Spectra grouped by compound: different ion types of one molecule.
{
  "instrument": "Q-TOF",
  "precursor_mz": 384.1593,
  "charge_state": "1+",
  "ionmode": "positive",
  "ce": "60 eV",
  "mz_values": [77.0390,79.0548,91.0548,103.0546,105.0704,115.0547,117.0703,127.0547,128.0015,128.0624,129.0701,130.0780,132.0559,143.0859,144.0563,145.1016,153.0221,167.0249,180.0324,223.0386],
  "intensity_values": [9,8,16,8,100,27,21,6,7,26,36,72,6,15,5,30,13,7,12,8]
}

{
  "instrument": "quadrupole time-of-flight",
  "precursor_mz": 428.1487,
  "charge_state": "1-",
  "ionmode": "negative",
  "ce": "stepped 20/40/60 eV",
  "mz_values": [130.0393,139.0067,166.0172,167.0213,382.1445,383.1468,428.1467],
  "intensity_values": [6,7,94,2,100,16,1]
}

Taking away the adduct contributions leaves 383.1520 from 384.1593 as [M+H]+, 383.1505 from 428.1487 as [M+HCOO]-.
Identify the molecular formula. C20H22ClN5O. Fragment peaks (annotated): from the [M+HCOO]- precursor, 382.1445 C20H21ClN5O-, 166.0172 C7H5ClN3-, 130.0393 C7H4N3-. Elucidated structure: Cc1ccc(CC2CN(C(=O)NCCc3cnc4c(Cl)cnn4c3)C2)cc1.
